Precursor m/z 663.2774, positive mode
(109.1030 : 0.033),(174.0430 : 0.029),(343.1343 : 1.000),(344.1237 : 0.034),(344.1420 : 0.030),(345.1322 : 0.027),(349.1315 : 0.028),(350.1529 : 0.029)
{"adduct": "[2M+Na]+", "neutral_mass": "320.1449", "formula": "C16H18F2N4O", "fragments": "343.1343 C16H18F2N4NaO+", "smiles": "c1(NC(=O)NC2(c3ccccc3)CCC2)cnn(CC(F)F)c1", "name": "1-[1-(2,2-difluoroethyl)-1H-pyrazol-4-yl]-3-(1-phenylcyclobutyl)urea", "instrument": "Bruker timsTOF Pro 2", "collision_energy": "40 eV", "ccs": "252.4"}
